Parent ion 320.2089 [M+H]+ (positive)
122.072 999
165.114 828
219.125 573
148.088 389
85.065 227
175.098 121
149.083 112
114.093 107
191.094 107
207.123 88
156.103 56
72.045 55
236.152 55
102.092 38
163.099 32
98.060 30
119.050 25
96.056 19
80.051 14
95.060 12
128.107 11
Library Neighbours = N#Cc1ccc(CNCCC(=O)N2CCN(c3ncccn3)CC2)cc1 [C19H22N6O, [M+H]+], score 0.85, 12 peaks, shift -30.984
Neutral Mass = 319.2008
Candidate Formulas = C16H25N5O2 (+2.5 ppm), C14H30N3O3P (-2.7 ppm), C11H25F4N5O (+6.6 ppm), C11H23F2N9 (-8.8 ppm); 11 CHNOPSFCl formulas within 10 ppm
Formula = C16H25N5O2
Fragments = 219.125 C11H15N4O+, 165.114 C8H13N4+, 148.088 C8H10N3+, 122.072 C6H8N3+, 85.065 C5H9O+
Smiles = CC(C)CC(=O)NCCC(=O)N1CCN(c2ncccn2)CC1
Instrument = Bruker timsTOF Pro 2
Collision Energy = 40 eV
Ccs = 181.7
